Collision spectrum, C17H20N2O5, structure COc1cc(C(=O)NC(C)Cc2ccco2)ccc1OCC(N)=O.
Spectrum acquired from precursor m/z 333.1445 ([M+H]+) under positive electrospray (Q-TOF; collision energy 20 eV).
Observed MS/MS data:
-----
79.0547 : 2 (C6H7+)
81.0700 : 10 (C6H9+)
109.0652 : 99 (C7H9O+)
137.0605 : 3 (C8H9O2+)
151.0396 : 8 (C8H7O3+)
168.0658 : 5 (C8H10NO3+)
180.0657 : 19 (C9H10NO3+)
208.0611 : 100 (C10H10NO4+)
225.0877 : 32 (C10H13N2O4+)
251.1031 : 2 (C12H15N2O4+)
333.1454 : 3 (C17H21N2O5+)
-----
CCS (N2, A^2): 181.6
